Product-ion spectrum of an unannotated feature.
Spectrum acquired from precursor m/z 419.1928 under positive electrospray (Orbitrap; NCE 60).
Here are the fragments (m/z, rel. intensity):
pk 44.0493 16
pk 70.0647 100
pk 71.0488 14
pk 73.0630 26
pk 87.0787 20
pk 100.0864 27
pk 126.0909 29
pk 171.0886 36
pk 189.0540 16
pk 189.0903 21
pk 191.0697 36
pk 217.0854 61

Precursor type [M+H]+; M(neutral) = 419.1928 - 1.0073 = 418.1855 Da.
5 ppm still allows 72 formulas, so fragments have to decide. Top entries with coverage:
C11H28FN8O6P +0.4 ppm, 100%
C11H28F2N10OS2 -0.4 ppm, 100%
C20H26N4O6 +0.7 ppm, 100%
C13H26N10O4S -0.9 ppm, 100%
C15H27ClN8O4 +2.7 ppm, 100%
Equal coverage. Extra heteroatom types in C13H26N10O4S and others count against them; C20H26N4O6 stands (+0.7 ppm, RDBE 10).
So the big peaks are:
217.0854 C13H13O3+, loss of C7H14N4O3
191.0697 C11H11O3+, loss of C9H16N4O3
189.0903 C12H13O2+, loss of C8H14N4O4
126.0909 C7H12NO+, loss of C13H15N3O5
100.0864 C4H10N3+, loss of C16H17NO6
73.0630 C2H7N3+, loss of C18H20NO6
70.0647 C4H8N+, loss of C16H19N3O6
Rough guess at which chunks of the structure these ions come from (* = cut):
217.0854 *C(C)Oc1ccc2c(CC)cc(=O)oc2c1
191.0697 *Oc1ccc2c(CC)cc(=O)oc2c1
100.0864 *CCCN=C(N)N
73.0630 *CN=C(N)N
We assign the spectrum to EiM08-08824, formula C20H26N4O6, SMILES CCc1cc(=O)oc2cc(OC(C)C(=O)NC(CCCN=C(N)N)C(=O)O)ccc12.
